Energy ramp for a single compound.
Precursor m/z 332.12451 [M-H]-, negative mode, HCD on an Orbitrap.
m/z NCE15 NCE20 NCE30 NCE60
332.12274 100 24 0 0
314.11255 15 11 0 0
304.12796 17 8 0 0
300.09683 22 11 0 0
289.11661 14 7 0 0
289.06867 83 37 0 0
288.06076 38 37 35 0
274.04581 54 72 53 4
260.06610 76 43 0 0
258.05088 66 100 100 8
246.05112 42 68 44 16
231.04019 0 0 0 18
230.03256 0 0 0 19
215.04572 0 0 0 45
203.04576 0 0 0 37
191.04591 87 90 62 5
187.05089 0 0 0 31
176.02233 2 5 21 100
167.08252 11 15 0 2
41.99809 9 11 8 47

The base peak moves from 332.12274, C16H18N3O5-, at the lowest energy to 176.02233, C8H4N2O3-, at the highest.
{"fragments": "314.11255 C16H16N3O4-, 304.12796 C15H18N3O4-, 300.09683 C15H14N3O4-, 289.11661 C15H17N2O4-, 289.06867 C13H11N3O5-, 288.06076 C13H10N3O5-, 274.04581 C12H8N3O5-, 260.06610 C12H10N3O4-", "formula": "C16H19N3O5", "smiles": "COC1=Cc2c(nc3n(c2=O)C(C)C(=O)NC3(O)C(C)C)OC=C1"}
